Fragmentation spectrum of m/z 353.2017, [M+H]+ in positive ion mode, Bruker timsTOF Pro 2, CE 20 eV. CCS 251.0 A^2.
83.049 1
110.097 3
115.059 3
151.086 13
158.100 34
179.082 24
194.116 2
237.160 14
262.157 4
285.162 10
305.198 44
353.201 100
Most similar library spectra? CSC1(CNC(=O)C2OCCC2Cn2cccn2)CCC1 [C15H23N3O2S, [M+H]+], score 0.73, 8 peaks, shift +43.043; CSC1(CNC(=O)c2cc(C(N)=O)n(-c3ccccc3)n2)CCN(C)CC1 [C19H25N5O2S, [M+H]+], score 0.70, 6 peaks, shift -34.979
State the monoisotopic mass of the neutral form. 352.1933
What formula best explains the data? C17H28N4O2S
Assigned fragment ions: 305.198 C16H25N4O2+, 237.160 C13H21N2O2+, 179.082 C9H11N2O2+, 158.100 C8H16NS+, 151.086 C8H11N2O+
List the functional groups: amide, tertiary amine, thioether, piperidine, pyrazole
2D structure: CSC1(CNC(=O)C2OCCC2Cn2cccn2)CCN(C)CC1
